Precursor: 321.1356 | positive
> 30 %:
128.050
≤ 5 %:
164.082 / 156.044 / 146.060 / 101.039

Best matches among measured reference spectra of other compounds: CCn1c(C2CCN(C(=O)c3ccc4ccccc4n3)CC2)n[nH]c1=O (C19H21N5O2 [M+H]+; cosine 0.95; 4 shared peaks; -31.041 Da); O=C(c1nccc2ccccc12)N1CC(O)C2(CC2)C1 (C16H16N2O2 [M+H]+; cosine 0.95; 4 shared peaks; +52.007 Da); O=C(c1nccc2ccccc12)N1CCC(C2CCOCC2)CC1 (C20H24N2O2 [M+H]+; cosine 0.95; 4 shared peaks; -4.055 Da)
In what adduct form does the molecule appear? [M+H]+
Candidate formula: C18H16N4O2
Give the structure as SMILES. Cn1cnc2c(c1=O)CCN(C(=O)c1ccc3ccccc3n1)C2
Which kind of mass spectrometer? Bruker timsTOF Pro 2
CE: 40 eV
CCS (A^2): 178.5
